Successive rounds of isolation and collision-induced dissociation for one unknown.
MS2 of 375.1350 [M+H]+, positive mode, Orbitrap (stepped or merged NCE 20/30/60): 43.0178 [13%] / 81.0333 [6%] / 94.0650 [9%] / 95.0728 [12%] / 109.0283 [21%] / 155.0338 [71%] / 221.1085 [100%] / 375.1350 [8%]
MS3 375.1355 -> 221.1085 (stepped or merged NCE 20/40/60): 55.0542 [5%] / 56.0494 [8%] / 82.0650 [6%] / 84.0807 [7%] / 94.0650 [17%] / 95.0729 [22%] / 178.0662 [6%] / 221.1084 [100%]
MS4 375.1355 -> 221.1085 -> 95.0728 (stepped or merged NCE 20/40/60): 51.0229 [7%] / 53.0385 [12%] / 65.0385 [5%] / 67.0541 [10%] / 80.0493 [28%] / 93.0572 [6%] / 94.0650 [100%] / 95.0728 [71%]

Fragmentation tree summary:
C19H20FN2O5+ -(C7H6O4)-> C12H14FN2O+ -(C6H5FNO)-> C6H9N+
Suggest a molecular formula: C19H19FN2O5
Give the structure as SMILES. O=c1cc(CO)oc(CN2CCC(c3noc4cc(F)ccc34)CC2)c1O
